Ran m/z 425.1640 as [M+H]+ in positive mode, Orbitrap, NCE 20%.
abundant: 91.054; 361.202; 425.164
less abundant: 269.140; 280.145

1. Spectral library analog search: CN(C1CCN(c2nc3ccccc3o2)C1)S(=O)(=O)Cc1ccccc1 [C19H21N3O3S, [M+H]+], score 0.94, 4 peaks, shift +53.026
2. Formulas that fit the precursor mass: C22H24N4O3S (-0.4 ppm), C16H30Cl2N6OS (-2.7 ppm), C18H33Cl2F3OS (-3.3 ppm), C11H27ClF2N8O3S (-3.8 ppm), C15H26F5N2O4P (+4.0 ppm); 93 CHNOPSFCl formulas within 5 ppm
3. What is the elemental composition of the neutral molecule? C22H24N4O3S
4. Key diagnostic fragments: 91.054 = benzyl/tropylium
5. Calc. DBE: 13
6. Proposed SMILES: N#Cc1cc2c(nc1N1CC3CN(S(=O)(=O)Cc4ccccc4)CC3C1)CCOC2
